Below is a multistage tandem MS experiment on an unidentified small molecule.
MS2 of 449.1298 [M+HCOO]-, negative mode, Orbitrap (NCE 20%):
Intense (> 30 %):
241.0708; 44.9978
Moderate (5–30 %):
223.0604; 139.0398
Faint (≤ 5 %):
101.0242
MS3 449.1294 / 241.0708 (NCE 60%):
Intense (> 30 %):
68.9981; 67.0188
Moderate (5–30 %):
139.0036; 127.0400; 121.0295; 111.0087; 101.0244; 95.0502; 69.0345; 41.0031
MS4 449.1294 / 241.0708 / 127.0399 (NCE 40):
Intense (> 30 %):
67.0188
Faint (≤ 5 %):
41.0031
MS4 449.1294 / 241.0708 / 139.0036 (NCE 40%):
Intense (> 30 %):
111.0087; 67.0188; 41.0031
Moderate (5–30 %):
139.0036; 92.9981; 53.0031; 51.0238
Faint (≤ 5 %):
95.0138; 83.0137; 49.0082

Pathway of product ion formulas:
C18H25O13-, minus C7H12O7 gives C11H13O6-, minus C5H6O3 gives C6H7O3-
C18H25O13-, minus C7H12O7 gives C11H13O6-, minus C5H10O2 gives C6H3O4-
Empirical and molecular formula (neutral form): C17H24O11
What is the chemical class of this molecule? Lipids and lipid-like molecules > Prenol lipids > Terpene glycosides
Enter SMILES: COC(=O)C1=COC(OC2OC(CO)C(O)C(O)C2O)C2C(C)CC(=O)C12O
Structure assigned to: Hastatoside
